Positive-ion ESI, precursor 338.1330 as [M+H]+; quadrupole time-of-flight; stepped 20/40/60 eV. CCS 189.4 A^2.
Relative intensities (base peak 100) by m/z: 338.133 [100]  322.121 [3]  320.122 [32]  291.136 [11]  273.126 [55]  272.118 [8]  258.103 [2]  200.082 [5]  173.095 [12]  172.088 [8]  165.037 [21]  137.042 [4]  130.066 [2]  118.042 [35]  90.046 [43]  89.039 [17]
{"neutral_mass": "337.1249", "formula": "C19H19N3OS", "groups": "amide; thioether; benzene ring; pyrazole", "smiles": "CSCc1ccc(C(=O)Nc2nn(-c3ccccc3)cc2C)cc1"}
